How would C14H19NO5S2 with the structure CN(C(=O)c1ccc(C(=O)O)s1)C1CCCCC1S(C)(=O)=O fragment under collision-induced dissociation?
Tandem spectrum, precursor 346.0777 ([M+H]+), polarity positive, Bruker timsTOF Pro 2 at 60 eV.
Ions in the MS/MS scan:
	110.990 -- 1000 [C5H3OS+]
	154.980 -- 899 [C6H3O3S+]
	82.996 -- 241 [C4H3S+]
	81.070 -- 107 [C6H9+]
	79.055 -- 63 [C6H7+]
	112.112 -- 41 [C7H14N+]
	85.011 -- 21 [C4H5S+]
